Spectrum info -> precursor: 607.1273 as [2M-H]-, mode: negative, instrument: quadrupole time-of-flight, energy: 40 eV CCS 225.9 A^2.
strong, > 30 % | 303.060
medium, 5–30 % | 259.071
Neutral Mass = 304.0671
Formula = C12H11F3N2O4
Groups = carboxylic acid; amide; pyridine; morpholine; trifluoromethyl
Smiles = O=C(O)C1CN(C(=O)c2ccc(C(F)(F)F)nc2)CCO1
